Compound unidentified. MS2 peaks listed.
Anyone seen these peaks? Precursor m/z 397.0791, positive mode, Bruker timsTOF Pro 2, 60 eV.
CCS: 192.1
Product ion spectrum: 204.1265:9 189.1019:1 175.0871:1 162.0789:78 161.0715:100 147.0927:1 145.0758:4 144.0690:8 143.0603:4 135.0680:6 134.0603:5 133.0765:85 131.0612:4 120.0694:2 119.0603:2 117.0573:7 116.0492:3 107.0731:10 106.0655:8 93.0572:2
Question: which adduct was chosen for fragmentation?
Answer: [M+H]+
Question: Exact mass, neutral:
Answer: 396.0711
Question: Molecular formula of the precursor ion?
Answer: C18H19ClFN2O3S+
Question: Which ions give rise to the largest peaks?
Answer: 162.0789 C9H10N2O+; 145.0758 C9H9N2+; 143.0603 C9H7N2+; 133.0765 C8H9N2+; 117.0573 C8H7N+; 107.0731 C7H9N+; 106.0655 C7H8N+
Question: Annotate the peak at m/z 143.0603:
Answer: C9H7N2+
Question: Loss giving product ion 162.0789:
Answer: C9H9ClFO2S
Question: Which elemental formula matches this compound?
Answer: C18H18ClFN2O3S
Question: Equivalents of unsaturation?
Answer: 10
Question: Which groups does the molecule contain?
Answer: lactam; aniline nitrogen; sulfonamide; benzene ring; aryl fluoride; aryl chloride
Question: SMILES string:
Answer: CCCN1C(=O)CCc2cc(NS(=O)(=O)c3cc(F)ccc3Cl)ccc21
